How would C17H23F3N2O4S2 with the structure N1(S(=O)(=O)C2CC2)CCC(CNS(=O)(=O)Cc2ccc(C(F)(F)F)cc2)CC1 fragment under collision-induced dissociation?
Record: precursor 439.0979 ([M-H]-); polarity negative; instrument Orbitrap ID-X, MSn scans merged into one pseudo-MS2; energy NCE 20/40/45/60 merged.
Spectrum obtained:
strong (>30%): 63.9623 [O2S-] 78.9733 [HNO2S-] 111.0928 [C6H11N2-] 238.0155 [C8H7F3NO2S-]
medium (5-30%): 64.9701 [HO2S-] 105.0014 [C3H5O2S-] 172.0766 175.0540 236.0383 439.0979 [C17H22F3N2O4S2-]
weak (<5%): 61.9705 [NOS-] 77.9655 [NO2S-] 91.9806 [CH2NO2S-] 145.0270 [C7H4F3-]
